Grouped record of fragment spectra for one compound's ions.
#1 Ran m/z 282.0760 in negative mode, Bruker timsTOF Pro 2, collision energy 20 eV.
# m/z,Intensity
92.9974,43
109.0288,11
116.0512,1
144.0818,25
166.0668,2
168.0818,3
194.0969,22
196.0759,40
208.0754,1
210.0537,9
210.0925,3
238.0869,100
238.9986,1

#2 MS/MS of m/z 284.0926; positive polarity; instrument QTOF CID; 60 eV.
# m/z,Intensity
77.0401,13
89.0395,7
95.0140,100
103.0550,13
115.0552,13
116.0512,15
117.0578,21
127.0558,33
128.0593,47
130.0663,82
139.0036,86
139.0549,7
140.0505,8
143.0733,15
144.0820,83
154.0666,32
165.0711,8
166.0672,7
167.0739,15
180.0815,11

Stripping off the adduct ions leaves 283.0833 from 282.0760 as [M-H]-; 283.0853 from 284.0926 as [M+H]+.
Formula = C16H13NO4
Fragments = from the [M+H]+ precursor, 144.0820 C10H10N+; 139.0036 C6H3O4+; 130.0663 C9H8N+; 127.0558 C10H7+; 95.0140 C5H3O2+
Smiles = O=C(O)c1ccc(C(=O)N2CC3(CC3)c3ccccc32)o1
